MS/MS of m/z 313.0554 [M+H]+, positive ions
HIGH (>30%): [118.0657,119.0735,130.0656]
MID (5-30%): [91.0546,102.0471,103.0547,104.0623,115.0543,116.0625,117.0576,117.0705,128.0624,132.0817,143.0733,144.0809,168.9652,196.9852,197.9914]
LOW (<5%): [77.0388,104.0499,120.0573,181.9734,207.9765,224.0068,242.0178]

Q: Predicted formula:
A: C13H17BrN2O2
Q: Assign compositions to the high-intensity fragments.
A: 168.9652 C7H6Br+, 144.0809 C10H10N+, 130.0656 C9H8N+, 115.0543 C9H7+, 103.0547 C8H7+
Q: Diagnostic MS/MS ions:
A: 91.0546 = benzyl/tropylium
Q: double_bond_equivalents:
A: 6
Q: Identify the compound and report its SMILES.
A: NCCC(=O)N1CCOC(c2ccccc2Br)C1
Q: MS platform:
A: Bruker timsTOF Pro 2
Q: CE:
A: 60 eV
Q: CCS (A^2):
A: 166.5
